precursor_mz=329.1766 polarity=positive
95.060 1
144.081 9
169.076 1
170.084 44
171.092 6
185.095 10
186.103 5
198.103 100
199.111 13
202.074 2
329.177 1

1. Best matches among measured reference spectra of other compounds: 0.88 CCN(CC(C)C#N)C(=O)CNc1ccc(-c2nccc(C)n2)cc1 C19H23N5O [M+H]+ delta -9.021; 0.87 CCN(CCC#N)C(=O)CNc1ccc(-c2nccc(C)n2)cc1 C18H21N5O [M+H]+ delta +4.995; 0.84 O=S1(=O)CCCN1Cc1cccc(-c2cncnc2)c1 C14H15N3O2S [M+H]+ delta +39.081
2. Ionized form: [M+H]+
3. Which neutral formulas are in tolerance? C21H20N4 (+1.6 ppm), C14H30Cl2N2O2 (+2.7 ppm), C20H25ClN2 (-4.0 ppm); 20 CHNOPSFCl formulas within 5 ppm
4. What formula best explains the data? C21H20N4
5. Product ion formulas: 199.111 C12H13N3+, 198.103 C12H12N3+, 185.095 C11H11N3+, 170.084 C11H10N2+, 144.081 C10H10N+
6. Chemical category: Tryptamines and derivatives
7. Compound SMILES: c1ccc2c(CCNc3ccc(Nc4ccncc4)cc3)c[nH]c2c1
8. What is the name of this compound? Serdemetan
9. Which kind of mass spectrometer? Orbitrap ID-X
10. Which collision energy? 60% (normalized)
